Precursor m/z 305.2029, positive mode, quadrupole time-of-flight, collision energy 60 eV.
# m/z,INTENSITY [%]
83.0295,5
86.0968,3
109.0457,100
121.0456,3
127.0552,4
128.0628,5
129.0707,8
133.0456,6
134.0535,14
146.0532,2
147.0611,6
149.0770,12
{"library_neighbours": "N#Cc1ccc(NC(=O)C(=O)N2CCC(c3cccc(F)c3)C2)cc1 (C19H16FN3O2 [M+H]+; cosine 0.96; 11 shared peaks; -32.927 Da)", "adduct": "[M+H]+", "candidate_formulas": "C18H25FN2O (+1.7 ppm), C16H30FO2P (-3.7 ppm), C21H24N2 (+5.5 ppm); 13 CHNOPSFCl formulas within 10 ppm", "formula": "C18H25FN2O", "fragments": "149.0770 C10H10F+, 134.0535 C9H7F+, 109.0457 C7H6F+", "groups": "amide, secondary amine, benzene ring, piperidine, aryl fluoride", "smiles": "CC(NC1CC(c2ccc(F)cc2)C1)C(=O)N1CCCCC1", "name": "(2S)-2-{[3-(4-fluorophenyl)cyclobutyl]amino}-1-(piperidin-1-yl)propan-1-one"}
